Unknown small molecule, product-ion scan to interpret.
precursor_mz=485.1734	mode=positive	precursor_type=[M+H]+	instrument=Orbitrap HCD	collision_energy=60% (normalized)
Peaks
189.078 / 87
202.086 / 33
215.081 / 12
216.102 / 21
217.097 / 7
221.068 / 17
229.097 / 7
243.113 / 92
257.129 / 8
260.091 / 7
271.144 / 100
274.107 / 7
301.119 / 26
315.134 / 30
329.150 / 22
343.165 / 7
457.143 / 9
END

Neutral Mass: 484.1668
Precursor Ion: C25H29N2O6S+
Formula: C25H28N2O6S
Rdbe: 13
Groups: ester, methoxy, aniline nitrogen, benzene ring, pyridine, piperidine
Smiles: CCOC(=O)C1CCCN(c2c(S(=O)(=O)c3ccccc3)cnc3cc(OC)c(OC)cc23)C1
